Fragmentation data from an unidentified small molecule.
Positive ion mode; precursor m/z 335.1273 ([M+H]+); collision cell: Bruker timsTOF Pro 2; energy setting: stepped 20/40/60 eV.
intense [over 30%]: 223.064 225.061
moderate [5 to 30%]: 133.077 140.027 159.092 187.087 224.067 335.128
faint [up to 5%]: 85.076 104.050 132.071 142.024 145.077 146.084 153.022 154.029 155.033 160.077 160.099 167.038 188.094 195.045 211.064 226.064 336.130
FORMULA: C16H19ClN4O2
SMILES: CCCc1noc(CNc2cc(N3CCCC3=O)ccc2Cl)n1
